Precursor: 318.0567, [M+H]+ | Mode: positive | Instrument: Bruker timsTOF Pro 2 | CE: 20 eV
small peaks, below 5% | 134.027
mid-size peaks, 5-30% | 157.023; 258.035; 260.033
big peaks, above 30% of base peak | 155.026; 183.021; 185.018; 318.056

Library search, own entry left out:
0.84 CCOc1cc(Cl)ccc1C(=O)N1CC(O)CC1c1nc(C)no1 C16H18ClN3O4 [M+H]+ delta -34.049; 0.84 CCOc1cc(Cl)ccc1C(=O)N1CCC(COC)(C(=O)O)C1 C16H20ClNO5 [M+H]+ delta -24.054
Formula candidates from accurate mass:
C13H16ClNO4S (+1.8 ppm), C9H14F2NO7P (+5.8 ppm), C9H18Cl2N3O3P (+9.9 ppm); 73 CHNOPSFCl formulas within 10 ppm
Deduce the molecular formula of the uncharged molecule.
C13H16ClNO4S
What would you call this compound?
methyl 2-(3-chlorophenyl)-2-(1,1-dioxo-1lambda6-thiomorpholin-4-yl)acetate
Proposed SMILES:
COC(=O)C(c1cccc(Cl)c1)N1CCS(=O)(=O)CC1
